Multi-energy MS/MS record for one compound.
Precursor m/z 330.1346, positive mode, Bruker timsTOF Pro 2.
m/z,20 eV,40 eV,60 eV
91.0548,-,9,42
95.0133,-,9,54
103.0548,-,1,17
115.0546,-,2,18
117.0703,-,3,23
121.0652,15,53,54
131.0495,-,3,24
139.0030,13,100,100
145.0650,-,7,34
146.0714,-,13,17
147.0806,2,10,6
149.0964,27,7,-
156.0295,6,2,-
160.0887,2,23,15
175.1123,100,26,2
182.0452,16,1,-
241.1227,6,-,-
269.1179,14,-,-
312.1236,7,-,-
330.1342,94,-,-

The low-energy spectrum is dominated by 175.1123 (C12H15O+), the high-energy spectrum by 139.0030 (C6H3O4+).
Adduct	[M+H]+
Formula	C18H19NO5
Smiles	COc1ccc2c(c1)CC(C)N(C(=O)c1ccc(C(=O)O)o1)C2C
Name	5-(6-methoxy-1,3-dimethyl-1,2,3,4-tetrahydroisoquinoline-2-carbonyl)furan-2-carboxylic acid
